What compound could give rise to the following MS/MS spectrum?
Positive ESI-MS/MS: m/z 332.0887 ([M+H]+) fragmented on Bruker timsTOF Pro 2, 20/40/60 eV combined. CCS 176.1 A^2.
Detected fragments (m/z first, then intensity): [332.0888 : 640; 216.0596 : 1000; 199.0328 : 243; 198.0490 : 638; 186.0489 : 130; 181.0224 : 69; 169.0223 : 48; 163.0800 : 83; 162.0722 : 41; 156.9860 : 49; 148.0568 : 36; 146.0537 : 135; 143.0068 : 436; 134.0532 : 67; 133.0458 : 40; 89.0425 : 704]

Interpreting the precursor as [M+H]+ gives M = 332.0887 - 1.0073, i.e. 331.0814 Da.
72 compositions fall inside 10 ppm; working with C15H19ClFNO2S (+1.6 ppm; RDBE 6).
Fragment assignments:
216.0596 C10H12ClFNO+, loss of C5H8OS
199.0328 C10H9ClFO+, loss of C5H11NOS
198.0490 C10H10ClFN+, loss of C5H10O2S
186.0489 C9H10ClFN+, loss of C6H10O2S
146.0537 C10H7F+, loss of C5H13ClNO2S
143.0068 C7H5ClF+, loss of C8H15NO2S
89.0425 C4H9S+, loss of C11H11ClFNO2
Bond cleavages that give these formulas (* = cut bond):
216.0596 *NC1CCOC1c1ccc(Cl)c(F)c1
199.0328 *C1CCOC1c1ccc(Cl)c(F)c1
143.0068 *C(*)c1ccc(Cl)c(F)c1
89.0425 *C(CC)SC
These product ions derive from CCC(SC)C(=O)NC1CCOC1c1ccc(Cl)c(F)c1, molecular formula C15H19ClFNO2S.
